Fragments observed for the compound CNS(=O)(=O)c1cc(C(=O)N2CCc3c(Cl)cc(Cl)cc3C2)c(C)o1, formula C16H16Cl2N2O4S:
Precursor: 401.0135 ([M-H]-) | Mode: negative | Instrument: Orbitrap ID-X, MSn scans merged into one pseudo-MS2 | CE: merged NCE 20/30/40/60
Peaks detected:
# > 30 %
63.9623 [O2S-] / 93.9965 [CH4NO2S-] / 64.9701 [HO2S-]
# 5–30 %
401.0138 [C16H15Cl2N2O4S-] / 306.0093 [C15H10Cl2NO2-]
# ≤ 5 %
266.0142 [C13H10Cl2NO-] / 308.0249 [C15H12Cl2NO2-]
